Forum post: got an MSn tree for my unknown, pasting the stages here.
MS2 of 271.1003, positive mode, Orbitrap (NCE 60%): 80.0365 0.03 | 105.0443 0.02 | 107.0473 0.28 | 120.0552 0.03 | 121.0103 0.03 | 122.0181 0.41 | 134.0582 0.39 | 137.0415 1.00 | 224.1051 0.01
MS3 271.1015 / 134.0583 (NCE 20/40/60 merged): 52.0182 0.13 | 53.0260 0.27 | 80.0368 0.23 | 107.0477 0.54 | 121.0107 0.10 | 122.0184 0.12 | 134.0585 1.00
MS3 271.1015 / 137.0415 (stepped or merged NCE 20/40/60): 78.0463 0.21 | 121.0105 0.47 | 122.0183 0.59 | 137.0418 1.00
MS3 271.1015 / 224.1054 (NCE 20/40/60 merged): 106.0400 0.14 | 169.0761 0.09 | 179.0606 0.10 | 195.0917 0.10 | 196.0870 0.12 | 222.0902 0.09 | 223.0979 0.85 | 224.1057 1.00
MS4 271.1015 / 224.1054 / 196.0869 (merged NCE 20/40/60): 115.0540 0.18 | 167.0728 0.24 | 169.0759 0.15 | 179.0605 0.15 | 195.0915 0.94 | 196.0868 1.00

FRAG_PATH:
C14H15N4S+, minus C8H9S gives C6H6N4+
C14H15N4S+, minus C6H6N4 gives C8H9S+
C14H15N4S+, minus CH3S gives C13H12N4+, minus CH2N gives C12H10N3+
1. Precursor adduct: [M+H]+
2. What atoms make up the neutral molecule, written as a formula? C14H14N4S
3. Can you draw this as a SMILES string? c12ncc(NCc3ccc(SC)cc3)cc1cn[nH]2
